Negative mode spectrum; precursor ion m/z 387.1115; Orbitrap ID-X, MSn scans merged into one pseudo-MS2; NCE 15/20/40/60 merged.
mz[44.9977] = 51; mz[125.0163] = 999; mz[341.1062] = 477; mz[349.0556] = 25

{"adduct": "[M+HCOO]-", "candidate_formulas": "C18H19N2O3P (-0.1 ppm), C19H19ClN2O2 (-0.6 ppm), C12H18F4N4OS (-1.3 ppm), C13H19F4N2O2P (+3.7 ppm), C16H20ClFN2O3 (-3.9 ppm); 35 CHNOPSFCl formulas within 5 ppm", "formula": "C19H19ClN2O2", "neutral_losses": "CH2O2 (formic acid from the adduct) to 341.1062", "smiles": "CCN1C(=O)CCc2cc(NC(=O)Cc3ccccc3Cl)ccc21", "name": "2-(2-chlorophenyl)-N-(1-ethyl-2-oxo-1,2,3,4-tetrahydroquinolin-6-yl)acetamide"}
